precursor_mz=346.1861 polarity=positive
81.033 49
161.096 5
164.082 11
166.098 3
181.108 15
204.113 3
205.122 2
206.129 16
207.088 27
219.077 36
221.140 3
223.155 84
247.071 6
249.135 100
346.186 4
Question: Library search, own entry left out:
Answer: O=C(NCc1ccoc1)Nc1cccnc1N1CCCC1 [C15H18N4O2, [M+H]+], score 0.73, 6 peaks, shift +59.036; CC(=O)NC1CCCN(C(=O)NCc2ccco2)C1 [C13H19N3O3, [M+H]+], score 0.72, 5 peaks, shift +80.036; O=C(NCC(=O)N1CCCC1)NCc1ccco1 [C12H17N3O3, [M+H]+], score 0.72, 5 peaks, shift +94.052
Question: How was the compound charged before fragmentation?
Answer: [M+H]+
Question: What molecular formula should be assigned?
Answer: C17H23N5O3
Question: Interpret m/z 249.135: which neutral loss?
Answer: C5H7NO
Question: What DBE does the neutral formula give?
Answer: 9
Question: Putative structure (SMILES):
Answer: CCCOc1nccnc1N1CCC(NC(=O)NCc2ccco2)C1
Question: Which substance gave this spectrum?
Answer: 1-[(FURAN-2-YL)METHYL]-3-[1-(3-PROPOXYPYRAZIN-2-YL)PYRROLIDIN-3-YL]UREA
Question: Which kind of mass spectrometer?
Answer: Orbitrap ID-X
Question: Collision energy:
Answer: NCE 30%
